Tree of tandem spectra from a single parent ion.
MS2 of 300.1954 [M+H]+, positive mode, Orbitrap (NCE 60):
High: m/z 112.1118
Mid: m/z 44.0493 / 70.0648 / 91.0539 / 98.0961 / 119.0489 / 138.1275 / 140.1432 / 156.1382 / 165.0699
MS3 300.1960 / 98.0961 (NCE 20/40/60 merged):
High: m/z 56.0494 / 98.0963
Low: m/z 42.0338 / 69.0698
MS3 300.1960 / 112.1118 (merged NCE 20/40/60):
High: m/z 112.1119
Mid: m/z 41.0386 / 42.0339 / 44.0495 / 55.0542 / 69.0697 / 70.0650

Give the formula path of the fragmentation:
C19H26NO2+, minus C13H14O2 gives C6H12N+
C19H26NO2+, minus C12H12O2 gives C7H14N+
{"formula": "C19H25NO2", "smiles": "CC1CCN(CC(O)COc2ccc3ccccc3c2)CC1"}
